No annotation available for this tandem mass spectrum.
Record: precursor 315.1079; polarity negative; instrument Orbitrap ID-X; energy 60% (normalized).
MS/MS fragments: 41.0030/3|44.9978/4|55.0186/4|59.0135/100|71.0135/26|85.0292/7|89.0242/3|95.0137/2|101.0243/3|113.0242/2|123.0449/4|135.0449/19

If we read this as [M-H]-, the neutral should be 315.1079 + 1.0073 = 316.1152 Da.
The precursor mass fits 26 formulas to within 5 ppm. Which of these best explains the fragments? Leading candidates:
C14H20O8 -2.0 ppm, 100%
C15H21FO4S +2.3 ppm, 100%
C9H17N8O3P -3.0 ppm, 100%
C15H24O3S2 -4.8 ppm, 100%
Fragment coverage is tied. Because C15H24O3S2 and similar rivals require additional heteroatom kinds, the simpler C14H20O8 is chosen (-2.0 ppm; RDBE 5).
Top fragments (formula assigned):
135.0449 C8H7O2-, loss of a hexose (C6H12O6)
123.0449 C7H7O2-, loss of C7H12O6
85.0292 C4H5O2-, loss of C10H14O6
71.0135 C3H3O2-, loss of C11H16O6
59.0135 C2H3O2-, loss of C12H16O6; acetate or sugar cross-ring ion
Confirmed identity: dopaol beta-D-glucoside, C14H20O8, OCC1OC(OCCc2ccc(O)c(O)c2)C(O)C(O)C1O
Natural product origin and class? Shikimates and Phenylpropanoids; Phenylethanoids (C6-C2); Phenylethanoids
